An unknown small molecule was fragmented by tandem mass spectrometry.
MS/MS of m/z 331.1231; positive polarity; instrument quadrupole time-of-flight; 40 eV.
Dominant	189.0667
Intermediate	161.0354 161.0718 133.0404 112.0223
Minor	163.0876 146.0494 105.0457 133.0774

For [M+H]+ the neutral molecule weighs 331.1231 - 1.0073 = 330.1158.
Taking C16H18N4O2S from the 68 candidates at 10 ppm (+2.4 ppm error, RDBE 10).
Going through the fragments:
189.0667 C10H9N2O2+, loss of C6H10N2S
161.0718 C9H9N2O+, loss of C7H10N2OS
161.0354 C8H5N2O2+, loss of C8H14N2S
133.0404 C7H5N2O+, loss of C9H14N2OS
112.0223 C5H6NS+, loss of C11H13N3O2
Substructures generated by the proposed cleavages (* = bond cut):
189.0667 *C(=O)c1ccc2c(c1)[nH]c(=O)n2CC
161.0718 *c1ccc2c(c1)[nH]c(=O)n2CC
161.0354 *C(=O)c1ccc2c(c1)[nH]c(=O)n2*
133.0404 *c1ccc2c(c1)[nH]c(=O)n2*
This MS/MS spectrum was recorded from CCn1c(=O)[nH]c2cc(C(=O)N(C)CCc3nccs3)ccc21, which has the formula C16H18N4O2S.
